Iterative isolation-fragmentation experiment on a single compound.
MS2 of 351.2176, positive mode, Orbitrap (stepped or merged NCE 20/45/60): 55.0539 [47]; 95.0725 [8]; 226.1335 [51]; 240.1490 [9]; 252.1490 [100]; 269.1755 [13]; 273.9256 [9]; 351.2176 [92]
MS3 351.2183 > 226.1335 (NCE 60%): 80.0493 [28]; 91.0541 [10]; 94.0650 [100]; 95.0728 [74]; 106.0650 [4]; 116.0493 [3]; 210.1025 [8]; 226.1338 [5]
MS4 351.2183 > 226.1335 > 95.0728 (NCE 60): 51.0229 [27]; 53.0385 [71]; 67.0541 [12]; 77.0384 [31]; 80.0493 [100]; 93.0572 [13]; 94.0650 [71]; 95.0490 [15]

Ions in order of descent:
C21H27N4O+ -(C7H11NO)-> C14H16N3+ -(C8H7N2)-> C6H9N+
- Give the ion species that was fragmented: [M+H]+
- Anyone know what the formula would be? C21H26N4O
- Annotation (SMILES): Cc1ccccc1Nc1nccc(C2CCCN(C(=O)C3CCC3)C2)n1
